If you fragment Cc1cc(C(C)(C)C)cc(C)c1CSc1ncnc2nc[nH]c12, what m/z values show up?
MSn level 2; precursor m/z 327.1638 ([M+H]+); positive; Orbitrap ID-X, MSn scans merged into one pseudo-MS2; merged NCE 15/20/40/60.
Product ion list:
strong (>30%): 175.1480 145.1010
medium (5-30%): 160.1246 133.1010 105.0697 130.0775 119.0854 115.0541
